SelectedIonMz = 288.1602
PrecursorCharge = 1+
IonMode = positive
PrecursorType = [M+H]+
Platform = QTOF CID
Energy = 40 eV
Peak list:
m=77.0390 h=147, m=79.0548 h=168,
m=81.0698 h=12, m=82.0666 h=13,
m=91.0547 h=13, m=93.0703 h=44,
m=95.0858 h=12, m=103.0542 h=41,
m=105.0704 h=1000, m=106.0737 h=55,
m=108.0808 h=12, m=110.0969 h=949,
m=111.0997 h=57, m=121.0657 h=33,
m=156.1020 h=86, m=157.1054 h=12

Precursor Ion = C17H22NO3+
Diagnostic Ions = 77.0390 = phenyl
Formula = C17H21NO3
Rdbe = 8
Groups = carboxylic acid, amide, benzene ring
Smiles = Cc1ccccc1CC(=O)N1CC2(CCCC2)C1C(=O)O
